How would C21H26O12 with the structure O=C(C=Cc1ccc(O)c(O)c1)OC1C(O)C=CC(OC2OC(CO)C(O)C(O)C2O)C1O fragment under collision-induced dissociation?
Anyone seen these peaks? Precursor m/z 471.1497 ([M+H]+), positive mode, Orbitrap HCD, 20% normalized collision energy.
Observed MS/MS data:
Masse 111.0442 Int. 88 / Masse 163.0393 Int. 999 / Masse 181.0502 Int. 92 / Masse 291.0868 Int. 484 / Masse 309.0972 Int. 30
